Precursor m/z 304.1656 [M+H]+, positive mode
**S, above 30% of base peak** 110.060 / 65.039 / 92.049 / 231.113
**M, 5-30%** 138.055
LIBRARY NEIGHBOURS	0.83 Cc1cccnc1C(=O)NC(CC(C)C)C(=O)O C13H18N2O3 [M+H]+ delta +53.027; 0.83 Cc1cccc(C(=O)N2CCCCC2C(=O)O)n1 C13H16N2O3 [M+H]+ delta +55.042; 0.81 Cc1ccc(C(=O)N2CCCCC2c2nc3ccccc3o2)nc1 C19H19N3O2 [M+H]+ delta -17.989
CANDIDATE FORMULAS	C16H21N3O3 (+0.1 ppm), C9H21N9OS (-2.2 ppm), C11H22ClN7O (+2.9 ppm), C10H22N7O2P (+3.5 ppm), C13H22FN3O4 (-3.7 ppm); 11 CHNOPSFCl formulas within 5 ppm
FORMULA	C16H21N3O3
PRECURSOR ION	C16H22N3O3+
SMILES	Cc1cccc(C(=O)N2C(C(=O)N(C)C)CC3OCCC32)n1
INSTRUMENT	Orbitrap ID-X, MSn scans merged into one pseudo-MS2
COLLISION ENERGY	stepped or merged NCE 15/20/40/60
